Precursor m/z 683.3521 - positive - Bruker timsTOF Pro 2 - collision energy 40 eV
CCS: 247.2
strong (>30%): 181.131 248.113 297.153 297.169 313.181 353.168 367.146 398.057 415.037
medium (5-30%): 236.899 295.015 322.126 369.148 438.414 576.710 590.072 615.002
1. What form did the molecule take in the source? [2M+Na]+
2. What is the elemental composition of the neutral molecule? C16H22N6O2
3. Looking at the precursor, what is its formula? C32H44N12NaO4+
4. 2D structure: Cn1ccc(N2CCCC(n3cc(CC4(O)CCC4)nn3)C2=O)n1
5. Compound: 3-{4-[(1-hydroxycyclobutyl)methyl]-1H-1,2,3-triazol-1-yl}-1-(1-methyl-1H-pyrazol-3-yl)piperidin-2-one
